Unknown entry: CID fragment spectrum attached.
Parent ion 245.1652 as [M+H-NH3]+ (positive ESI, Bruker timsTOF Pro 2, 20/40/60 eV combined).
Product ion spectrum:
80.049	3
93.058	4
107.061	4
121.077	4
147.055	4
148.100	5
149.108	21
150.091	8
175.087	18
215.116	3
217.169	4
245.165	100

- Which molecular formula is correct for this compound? C15H23N3O
- Top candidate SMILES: CCCC(C)(N)C(=O)Nc1cnc2c(c1)CCCC2
